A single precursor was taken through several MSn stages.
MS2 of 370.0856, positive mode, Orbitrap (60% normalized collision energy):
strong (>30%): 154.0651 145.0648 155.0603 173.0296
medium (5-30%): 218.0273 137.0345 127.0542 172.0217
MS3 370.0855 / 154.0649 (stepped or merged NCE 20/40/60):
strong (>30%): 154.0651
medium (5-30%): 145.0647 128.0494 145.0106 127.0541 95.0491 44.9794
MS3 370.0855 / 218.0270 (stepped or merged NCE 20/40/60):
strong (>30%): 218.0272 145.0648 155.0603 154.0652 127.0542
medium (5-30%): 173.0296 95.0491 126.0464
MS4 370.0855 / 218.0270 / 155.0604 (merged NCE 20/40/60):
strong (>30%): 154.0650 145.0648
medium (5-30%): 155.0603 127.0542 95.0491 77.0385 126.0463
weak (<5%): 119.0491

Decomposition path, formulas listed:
C18H16N3O4S+, minus C7H8N2O4S gives C11H8N+
C18H16N3O4S+, minus C7H8N2O2 gives C11H8NO2S+
{"adduct": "[M+H]+", "formula": "C18H15N3O4S", "smiles": "c12c3cccc1cccc2S(=O)(=O)N3CC(=O)Nc1cccnc1OC"}
